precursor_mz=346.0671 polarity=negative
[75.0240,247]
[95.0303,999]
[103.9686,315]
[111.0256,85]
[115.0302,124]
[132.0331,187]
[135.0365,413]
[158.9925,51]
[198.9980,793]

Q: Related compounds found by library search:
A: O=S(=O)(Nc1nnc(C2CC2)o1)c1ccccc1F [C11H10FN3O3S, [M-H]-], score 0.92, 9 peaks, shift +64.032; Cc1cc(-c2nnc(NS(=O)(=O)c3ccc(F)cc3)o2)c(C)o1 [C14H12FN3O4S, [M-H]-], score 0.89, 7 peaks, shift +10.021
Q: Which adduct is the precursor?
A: [M-H]-
Q: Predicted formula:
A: C16H14FN3O3S
Q: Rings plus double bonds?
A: 11
Q: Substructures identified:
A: sulfonamide; benzene ring; aryl fluoride
Q: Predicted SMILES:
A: O=S(=O)(Nc1nnc(CCc2ccccc2)o1)c1ccccc1F
Q: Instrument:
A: Bruker timsTOF Pro 2
Q: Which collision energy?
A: 60 eV
Q: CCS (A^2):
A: 179.5
